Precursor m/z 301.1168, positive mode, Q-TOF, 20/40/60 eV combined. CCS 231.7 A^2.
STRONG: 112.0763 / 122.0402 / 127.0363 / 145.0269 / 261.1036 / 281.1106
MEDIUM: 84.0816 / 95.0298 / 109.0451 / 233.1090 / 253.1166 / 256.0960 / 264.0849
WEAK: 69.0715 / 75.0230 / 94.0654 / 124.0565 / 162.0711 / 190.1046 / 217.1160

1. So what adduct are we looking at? [M+H]+
2. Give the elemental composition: C14H15F3N2O2
3. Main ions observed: 281.1106 C14H15F2N2O2+, 261.1036 C14H14FN2O2+, 256.0960 C13H13F3NO+, 233.1090 C13H14FN2O+, 145.0269 C7H4F3+, 112.0763 C6H10NO+, 109.0451 C7H6F+, 84.0816 C5H10N+
4. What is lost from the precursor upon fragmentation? FH (hydrogen fluoride) to 281.1106; CH3NO (formamide (or NH3 + CO)) to 256.0960
5. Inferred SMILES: NC(=O)C1CCCN(C(=O)C(F)(F)c2ccc(F)cc2)C1
